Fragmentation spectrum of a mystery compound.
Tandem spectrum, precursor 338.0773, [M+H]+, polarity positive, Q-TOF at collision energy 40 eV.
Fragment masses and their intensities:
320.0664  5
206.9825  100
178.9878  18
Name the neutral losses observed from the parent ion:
H2O (water) to 320.0664
What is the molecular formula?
C14H15ClF3NO3
Output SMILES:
COC1CC(CO)N(C(=O)c2ccc(Cl)c(C(F)(F)F)c2)C1
